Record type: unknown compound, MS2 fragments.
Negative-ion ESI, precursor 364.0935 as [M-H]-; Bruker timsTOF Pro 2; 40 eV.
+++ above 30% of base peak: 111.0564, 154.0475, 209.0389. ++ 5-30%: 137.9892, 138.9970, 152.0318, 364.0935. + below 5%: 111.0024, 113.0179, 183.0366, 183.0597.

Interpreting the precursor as [M-H]- gives M = 364.0935 + 1.0073, i.e. 365.1008 Da.
10 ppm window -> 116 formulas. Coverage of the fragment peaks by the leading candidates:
C17H17F2N3O2S -0.5 ppm, 100%
C11H19N5O7S +0.7 ppm, 100%
C13H16N7O4P +1.7 ppm, 100%
C10H17F2N9S2 -2.4 ppm, 100%
C12H15N9O3S -3.0 ppm, 100%
Spectrum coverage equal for C17H17F2N3O2S and C11H19N5O7S. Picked C17H17F2N3O2S, -0.5 ppm, RDBE 10.
Candidate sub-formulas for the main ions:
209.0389 C9H9N2O2S-, loss of C8H7F2N
154.0475 C8H6F2N-, loss of C9H10N2O2S
152.0318 C8H4F2N-, loss of C9H12N2O2S
138.9970 C5H3N2OS-, loss of C12H13F2NO
137.9892 C5H2N2OS-, loss of C12H14F2NO
Substructures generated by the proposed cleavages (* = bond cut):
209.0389 *C(=O)Cc1csc(NC(=O)C(C)C)n1
154.0475 *N1CCc2c(F)cc(F)cc21
152.0318 *N1CCc2c(F)cc(F)cc21
Taken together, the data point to CC(C)C(=O)Nc1nc(CC(=O)N2CCc3c(F)cc(F)cc32)cs1 (C17H17F2N3O2S).
